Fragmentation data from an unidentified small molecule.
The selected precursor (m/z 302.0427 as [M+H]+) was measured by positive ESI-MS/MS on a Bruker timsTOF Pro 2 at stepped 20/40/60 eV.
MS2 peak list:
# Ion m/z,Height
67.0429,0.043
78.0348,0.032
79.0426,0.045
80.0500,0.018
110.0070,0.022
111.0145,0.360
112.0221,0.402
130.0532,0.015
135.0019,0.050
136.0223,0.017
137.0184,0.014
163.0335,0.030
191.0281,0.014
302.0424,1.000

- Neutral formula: C14H11N3OS2
- What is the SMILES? N#Cc1ccsc1N1CCC(Sc2ccncc2)C1=O
